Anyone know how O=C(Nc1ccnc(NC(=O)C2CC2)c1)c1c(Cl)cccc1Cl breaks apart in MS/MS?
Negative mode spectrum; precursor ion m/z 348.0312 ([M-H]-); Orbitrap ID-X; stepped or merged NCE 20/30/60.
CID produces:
weak: 41.998 [CNO-]. medium: 134.035 [C6H4N3O-], 348.029 [C16H12Cl2N3O2-]. strong: 202.061 [C10H8N3O2-], 144.961 [C6H3Cl2-].
